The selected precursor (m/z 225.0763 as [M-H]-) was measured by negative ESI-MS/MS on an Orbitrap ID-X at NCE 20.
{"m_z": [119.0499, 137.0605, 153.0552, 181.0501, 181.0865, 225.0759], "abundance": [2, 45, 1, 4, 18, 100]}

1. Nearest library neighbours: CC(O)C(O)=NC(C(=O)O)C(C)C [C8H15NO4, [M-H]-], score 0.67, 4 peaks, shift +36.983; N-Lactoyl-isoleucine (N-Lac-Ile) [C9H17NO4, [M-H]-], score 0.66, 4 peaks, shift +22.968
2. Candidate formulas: C6H15ClN4O3 (+1.4 ppm), C9H16F2O2S (-1.5 ppm), C11H14O5 (-2.4 ppm), C7H10F4N4 (-2.6 ppm); 5 CHNOPSFCl formulas within 5 ppm
3. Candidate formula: C11H14O5
4. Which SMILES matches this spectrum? C1(C)(O)c2oc(=O)c(C)c(O)c2COC1C
